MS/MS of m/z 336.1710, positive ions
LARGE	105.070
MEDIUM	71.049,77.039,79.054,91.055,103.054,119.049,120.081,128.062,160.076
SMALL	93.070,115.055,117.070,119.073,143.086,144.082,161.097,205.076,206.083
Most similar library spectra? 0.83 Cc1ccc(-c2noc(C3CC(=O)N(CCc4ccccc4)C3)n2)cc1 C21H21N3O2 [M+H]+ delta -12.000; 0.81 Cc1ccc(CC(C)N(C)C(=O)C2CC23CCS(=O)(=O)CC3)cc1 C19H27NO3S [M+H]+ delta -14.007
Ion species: [M+H]+
What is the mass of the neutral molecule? 335.1634
Molecular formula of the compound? C20H21N3O2
Parent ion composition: C20H22N3O2+
Fragment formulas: 105.070 C8H9+; 79.054 C6H7+; 77.039 C6H5+
In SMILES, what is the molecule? O=C(NCc1cccc(Cn2cnc3ccccc32)c1)C1CCCO1
Instrument: Bruker timsTOF Pro 2
Which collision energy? 60 eV
Collision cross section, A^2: 180.5
